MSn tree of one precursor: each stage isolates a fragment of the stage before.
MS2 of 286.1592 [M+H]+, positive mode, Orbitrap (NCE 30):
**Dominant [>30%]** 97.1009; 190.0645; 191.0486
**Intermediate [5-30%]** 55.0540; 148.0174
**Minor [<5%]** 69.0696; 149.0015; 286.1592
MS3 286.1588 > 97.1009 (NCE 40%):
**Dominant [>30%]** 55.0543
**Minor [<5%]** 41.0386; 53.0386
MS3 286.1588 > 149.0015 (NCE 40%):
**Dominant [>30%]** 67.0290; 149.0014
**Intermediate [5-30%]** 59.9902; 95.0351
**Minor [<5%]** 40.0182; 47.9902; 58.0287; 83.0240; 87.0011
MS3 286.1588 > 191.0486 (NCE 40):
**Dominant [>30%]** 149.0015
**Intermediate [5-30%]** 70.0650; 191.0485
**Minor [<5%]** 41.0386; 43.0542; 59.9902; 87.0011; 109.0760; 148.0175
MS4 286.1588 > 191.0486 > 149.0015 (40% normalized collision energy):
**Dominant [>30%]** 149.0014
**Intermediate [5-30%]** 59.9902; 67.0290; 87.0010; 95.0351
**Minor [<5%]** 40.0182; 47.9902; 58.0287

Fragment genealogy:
C13H24N3O2S+ -(C6H11N3O2S)-> C7H13+
Formula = C13H23N3O2S
Smiles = CC(C)n1cnc(S(=O)(=O)NC2CCCC2(C)C)c1
